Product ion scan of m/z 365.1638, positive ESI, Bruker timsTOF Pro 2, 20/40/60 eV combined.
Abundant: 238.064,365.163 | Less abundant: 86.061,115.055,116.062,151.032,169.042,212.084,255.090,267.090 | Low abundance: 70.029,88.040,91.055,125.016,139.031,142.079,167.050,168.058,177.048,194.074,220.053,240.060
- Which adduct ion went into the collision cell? [M+H]+
- Chemical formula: C19H25ClN2O3
- Resolved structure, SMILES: C=CC1OCCC1CNC(=O)N1CCOC(c2cccc(Cl)c2)C1C
- Name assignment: (2RS&,3RS&)-2-(3-chlorophenyl)-N-{[(2RS,3RS)-2-ethenyloxolan-3-yl]methyl}-3-methylmorpholine-4-carboxamide
